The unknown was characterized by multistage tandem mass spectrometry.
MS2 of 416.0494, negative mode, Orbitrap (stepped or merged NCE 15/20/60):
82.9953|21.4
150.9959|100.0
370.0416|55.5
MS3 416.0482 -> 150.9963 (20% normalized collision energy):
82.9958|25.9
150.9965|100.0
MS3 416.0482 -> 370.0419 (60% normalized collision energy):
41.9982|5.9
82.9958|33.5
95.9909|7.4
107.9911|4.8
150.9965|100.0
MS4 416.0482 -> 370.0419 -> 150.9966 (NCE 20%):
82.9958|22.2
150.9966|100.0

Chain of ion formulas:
C17H14N5O4S2- -(C11H11N3O3S)-> C6H3N2OS-
C17H14N5O4S2- -(CH2O2)-> C16H12N5O2S2- -(C10H9N3OS)-> C6H3N2OS-
Q: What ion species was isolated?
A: [M+HCOO]-
Q: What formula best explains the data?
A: C16H13N5O2S2
Q: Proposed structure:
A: Cn1nccc1C(=O)NCc1ccc(-c2nc(-c3cccs3)no2)s1
Q: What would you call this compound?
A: 1-METHYL-N-({5-[3-(THIOPHEN-2-YL)-1,2,4-OXADIAZOL-5-YL]THIOPHEN-2-YL}METHYL)-1H-PYRAZOLE-5-CARBOXAMIDE
